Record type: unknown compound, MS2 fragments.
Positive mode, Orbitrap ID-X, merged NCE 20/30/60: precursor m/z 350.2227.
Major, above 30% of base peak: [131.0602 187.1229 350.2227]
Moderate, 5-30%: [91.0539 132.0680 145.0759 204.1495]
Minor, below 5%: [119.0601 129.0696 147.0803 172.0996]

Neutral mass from [M+H]+: 350.2227 - 1.0073 = 349.2154 Da.
Candidates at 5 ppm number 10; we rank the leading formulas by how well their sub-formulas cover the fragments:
C22H27N3O 0.0 ppm, 100%
C19H28FN3O2 -3.2 ppm, 100%
C15H24FN9 +4.4 ppm, 99%
C9H26F3N9O2 -2.1 ppm, 45%
Tie-break: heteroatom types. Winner C22H27N3O (0.0 ppm, RDBE 11); runner-up C19H28FN3O2 needs more element kinds.
Interpreting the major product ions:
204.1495 C12H18N3+, loss of C10H10O
187.1229 C12H15N2+, loss of C10H13NO
145.0759 C9H9N2+, loss of C13H19NO
132.0680 C8H8N2+, loss of C14H20NO
131.0602 C8H7N2+, loss of C14H21NO
119.0601 C7H7N2+, loss of C15H21NO
91.0539 C7H7+, loss of C15H21N3O; benzyl/tropylium
Possible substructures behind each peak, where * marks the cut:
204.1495 *NC(CC(C)C)c1nc2ccccc2[nH]1
187.1229 *C(CC(C)C)c1nc2ccccc2[nH]1
145.0759 *CC(*)c1nc2ccccc2[nH]1
132.0680 *C(*)c1nc2ccccc2[nH]1
Final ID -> C(C)(C)CC(NC(=O)CCCc1ccccc1)c1nc2ccccc2[nH]1 | C22H27N3O
